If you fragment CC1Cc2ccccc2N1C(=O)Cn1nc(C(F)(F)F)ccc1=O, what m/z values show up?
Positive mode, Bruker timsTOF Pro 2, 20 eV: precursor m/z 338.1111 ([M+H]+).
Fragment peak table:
205.022 (int. 100) <C7H4F3N2O2+>
134.097 (int. 78) <C9H12N+>
177.027 (int. 43) <C6H4F3N2O+>
Collision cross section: 171.2
